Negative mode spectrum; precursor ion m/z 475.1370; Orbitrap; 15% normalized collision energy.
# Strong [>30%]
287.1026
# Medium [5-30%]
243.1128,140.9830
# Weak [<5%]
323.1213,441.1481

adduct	[M-H]-
neutral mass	476.1440
candidate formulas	C29H26F2S2 (-0.3 ppm), C23H28N2O5S2 (+0.7 ppm), C12H22F6N6O7 (-2.4 ppm), C15H30ClF4N2O6P (-4.9 ppm); 182 CHNOPSFCl formulas within 5 ppm
formula	C23H28N2O5S2
fragments	287.1026 C15H15N2O4-, 243.1128 C14H15N2O2-
class	Carboxylic acids and derivatives / Amino acids, peptides, and analogues
smiles	s1cccc1C1CN(CC(=O)O)C(=O)C(NC(CCc2ccccc2)C(=O)OCC)CS1
name	Temocapril
